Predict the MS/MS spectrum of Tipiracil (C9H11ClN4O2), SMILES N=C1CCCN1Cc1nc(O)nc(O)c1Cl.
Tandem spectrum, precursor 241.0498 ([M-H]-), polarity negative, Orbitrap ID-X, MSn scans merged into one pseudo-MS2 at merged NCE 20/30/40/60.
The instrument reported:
241.049 100
198.043 67
144.980 79
131.001 18
129.994 8
65.998 25
41.998 60
